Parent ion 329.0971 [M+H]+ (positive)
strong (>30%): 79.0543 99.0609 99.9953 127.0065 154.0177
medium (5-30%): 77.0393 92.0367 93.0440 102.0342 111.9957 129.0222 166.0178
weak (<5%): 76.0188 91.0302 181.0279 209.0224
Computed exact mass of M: 328.0902. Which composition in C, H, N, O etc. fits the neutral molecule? C14H15ClF2N4O. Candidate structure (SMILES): O=C(NCc1nnc2c(Cl)cccn12)C1(C(F)F)CCCC1. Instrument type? Bruker timsTOF Pro 2. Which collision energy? 60 eV. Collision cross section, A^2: 169.7.
